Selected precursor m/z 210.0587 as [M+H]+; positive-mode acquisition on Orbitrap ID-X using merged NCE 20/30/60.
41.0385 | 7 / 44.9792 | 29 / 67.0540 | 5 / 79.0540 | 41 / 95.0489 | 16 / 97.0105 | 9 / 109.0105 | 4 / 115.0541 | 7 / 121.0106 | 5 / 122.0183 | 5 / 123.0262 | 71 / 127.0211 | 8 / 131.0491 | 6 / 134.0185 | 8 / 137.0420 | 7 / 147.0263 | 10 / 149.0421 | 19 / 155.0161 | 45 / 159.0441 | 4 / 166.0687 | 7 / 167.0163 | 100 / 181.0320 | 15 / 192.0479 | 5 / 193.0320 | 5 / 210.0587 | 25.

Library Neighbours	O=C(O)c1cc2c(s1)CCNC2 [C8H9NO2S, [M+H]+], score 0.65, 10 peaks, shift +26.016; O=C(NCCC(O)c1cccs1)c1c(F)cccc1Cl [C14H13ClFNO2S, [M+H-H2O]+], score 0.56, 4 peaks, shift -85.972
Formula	C10H11NO2S
Groups	carboxylic acid, tertiary amine, thiophene
Smiles	C1CC1N1Cc2cc(C(=O)O)sc2C1
